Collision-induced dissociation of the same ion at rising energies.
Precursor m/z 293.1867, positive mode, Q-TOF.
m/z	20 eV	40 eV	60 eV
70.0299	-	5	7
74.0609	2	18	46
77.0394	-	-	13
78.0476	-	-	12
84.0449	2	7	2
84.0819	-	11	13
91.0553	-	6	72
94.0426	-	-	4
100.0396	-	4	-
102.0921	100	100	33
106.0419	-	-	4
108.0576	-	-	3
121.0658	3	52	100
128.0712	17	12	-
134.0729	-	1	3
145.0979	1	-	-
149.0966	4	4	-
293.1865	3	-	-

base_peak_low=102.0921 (C5H12NO+); base_peak_high=121.0658 (C8H9O+)
ADDUCT	[M+H]+
FRAGMENTS	128.0712 C6H10NO2+, 121.0658 C8H9O+, 102.0921 C5H12NO+, 91.0553 C7H7+, 84.0819 C5H10N+, 78.0476 C6H6+, 77.0394 C6H5+, 74.0609 C3H8NO+
FORMULA	C16H24N2O3
SMILES	COc1cccc(CC(C)NC(=O)N2CCCOCC2)c1
